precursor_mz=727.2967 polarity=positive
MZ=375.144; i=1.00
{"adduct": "[2M+Na]+", "formula": "C19H20N4O3", "precursor_ion": "C38H40N8NaO6+", "fragments": "375.144 C19H20N4NaO3+", "instrument": "Bruker timsTOF Pro 2", "collision_energy": "20 eV", "ccs": "271.5"}
